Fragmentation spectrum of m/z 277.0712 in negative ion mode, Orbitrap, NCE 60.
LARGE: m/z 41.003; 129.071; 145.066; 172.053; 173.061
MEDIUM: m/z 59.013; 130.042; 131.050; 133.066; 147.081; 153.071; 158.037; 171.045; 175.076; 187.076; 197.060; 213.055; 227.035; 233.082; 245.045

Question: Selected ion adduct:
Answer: [M-H]-
Question: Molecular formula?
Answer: C14H14O6
Question: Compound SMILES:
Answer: c12cc(O)cc(O)c1C(=O)OC1(C)CC(O)C(O)C=C21
Question: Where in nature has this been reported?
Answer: Alternaria alternata
